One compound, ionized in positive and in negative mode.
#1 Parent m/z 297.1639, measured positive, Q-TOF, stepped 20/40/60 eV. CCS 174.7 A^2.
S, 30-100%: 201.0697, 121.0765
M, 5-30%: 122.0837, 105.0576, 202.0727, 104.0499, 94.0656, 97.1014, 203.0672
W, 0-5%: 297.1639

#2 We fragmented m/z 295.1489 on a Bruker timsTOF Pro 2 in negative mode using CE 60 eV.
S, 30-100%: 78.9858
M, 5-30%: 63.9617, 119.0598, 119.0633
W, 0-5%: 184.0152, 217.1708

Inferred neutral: 296.1566 from 297.1639 as [M+H]+; 296.1562 from 295.1489 as [M-H]-
1. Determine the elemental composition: C15H24N2O2S
2. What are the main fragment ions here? from the [M+H]+ precursor, 201.0697 C8H13N2O2S+, 121.0765 C7H9N2+, 105.0576 C7H7N+, 104.0499 C7H6N+, 97.1014 C7H13+
3. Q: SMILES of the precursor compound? Cc1ccc(NC2CCCCCC2)cc1NS(C)(=O)=O
